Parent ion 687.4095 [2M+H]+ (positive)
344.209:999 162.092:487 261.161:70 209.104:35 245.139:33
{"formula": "C18H25N5O2", "name": "3-[(2S,4R)-1-(1-cyclopentyl-1H-pyrrole-2-carbonyl)-4-methoxypyrrolidin-2-yl]-4-methyl-4H-1,2,4-triazole", "smiles": "COC1CC(c2nncn2C)N(C(=O)c2cccn2C2CCCC2)C1", "instrument": "Bruker timsTOF Pro 2", "collision_energy": "40 eV", "ccs": "257.6"}
